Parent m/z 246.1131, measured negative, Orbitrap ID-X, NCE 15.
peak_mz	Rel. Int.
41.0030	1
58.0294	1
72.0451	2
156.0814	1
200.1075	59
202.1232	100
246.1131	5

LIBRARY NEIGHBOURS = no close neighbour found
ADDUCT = [M-H]-
CANDIDATE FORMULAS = C9H18ClN5O (+1.6 ppm), C14H17NO3 (-1.9 ppm), C7H17N7OS (-4.7 ppm); 7 CHNOPSFCl formulas within 5 ppm
FORMULA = C14H17NO3
SMILES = CC(=O)N1CCC(C(=O)O)(c2ccccc2)CC1
NAME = 1-acetyl-4-phenylpiperidine-4-carboxylic acid
